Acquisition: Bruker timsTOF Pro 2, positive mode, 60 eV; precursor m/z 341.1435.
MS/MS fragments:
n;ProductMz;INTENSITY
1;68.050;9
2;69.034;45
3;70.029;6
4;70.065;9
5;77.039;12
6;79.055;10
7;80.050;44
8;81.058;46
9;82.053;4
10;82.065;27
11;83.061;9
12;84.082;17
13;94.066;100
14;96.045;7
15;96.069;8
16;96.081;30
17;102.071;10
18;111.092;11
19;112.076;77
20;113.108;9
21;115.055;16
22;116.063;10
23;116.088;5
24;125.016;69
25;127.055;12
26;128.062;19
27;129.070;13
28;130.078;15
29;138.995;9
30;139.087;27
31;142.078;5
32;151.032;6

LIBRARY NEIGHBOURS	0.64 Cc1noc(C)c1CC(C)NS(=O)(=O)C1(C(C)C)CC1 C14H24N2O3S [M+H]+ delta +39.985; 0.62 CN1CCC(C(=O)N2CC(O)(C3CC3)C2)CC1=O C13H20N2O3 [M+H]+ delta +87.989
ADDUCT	[M+H]+
FORMULA	C17H22ClFN2O2
FRAGMENTS	125.016 C7H6Cl+; 112.076 C6H10NO+; 96.081 C6H10N+; 81.058 C5H7N+; 69.034 C4H5O+
SMILES	CC1(F)CNCCN(C(=O)C2CCOC2c2ccc(Cl)cc2)C1
